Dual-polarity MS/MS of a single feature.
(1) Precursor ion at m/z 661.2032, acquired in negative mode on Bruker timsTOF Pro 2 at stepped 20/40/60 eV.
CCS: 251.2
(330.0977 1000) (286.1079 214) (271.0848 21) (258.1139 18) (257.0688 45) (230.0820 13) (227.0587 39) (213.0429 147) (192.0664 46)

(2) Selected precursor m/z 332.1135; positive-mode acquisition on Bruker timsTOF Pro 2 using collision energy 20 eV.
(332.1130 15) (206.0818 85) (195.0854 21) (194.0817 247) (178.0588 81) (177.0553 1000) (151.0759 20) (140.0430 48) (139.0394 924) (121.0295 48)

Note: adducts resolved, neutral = 331.1052 from 661.2032 as [2M-H]-, 331.1062 from 332.1135 as [M+H]+.
Question: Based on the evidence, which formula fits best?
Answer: C17H17NO6
Question: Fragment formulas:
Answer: from the [M+H]+ precursor, 206.0818 C11H12NO3+; 194.0817 C10H12NO3+; 177.0553 C10H9O3+; 139.0394 C7H7O3+; 121.0295 C7H5O2+
Question: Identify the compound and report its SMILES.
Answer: Cc1oc(CNC(=O)c2ccc3c(c2)OCCCO3)cc1C(=O)O
Question: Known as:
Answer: 5-{[(3,4-dihydro-2H-1,5-benzodioxepin-7-yl)formamido]methyl}-2-methylfuran-3-carboxylic acid
